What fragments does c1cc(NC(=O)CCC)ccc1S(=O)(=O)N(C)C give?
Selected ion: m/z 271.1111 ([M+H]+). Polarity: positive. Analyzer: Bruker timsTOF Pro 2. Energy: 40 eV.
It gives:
strong (>30%): 162.092 [C10H12NO+] 108.045 92.050 [C6H6N+]
medium (5-30%): 156.012 [C6H6NO2S+] 147.068 [C9H9NO+] 134.097 [C9H12N+] 119.074 [C8H9N+] 94.065 [C6H8N+] 93.034 80.050 65.039
CCS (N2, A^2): 164.9
